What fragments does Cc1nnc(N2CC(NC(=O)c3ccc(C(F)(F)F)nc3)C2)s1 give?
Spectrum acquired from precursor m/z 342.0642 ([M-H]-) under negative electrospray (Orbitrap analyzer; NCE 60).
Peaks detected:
pic 146.0215 / 100; pic 68.9952 / 10 "CF3-"; pic 57.9751 / 8; pic 41.9980 / 5 "CNO-";
pic 76.0187 / 5 "C5H2N-"; pic 190.0114 / 3
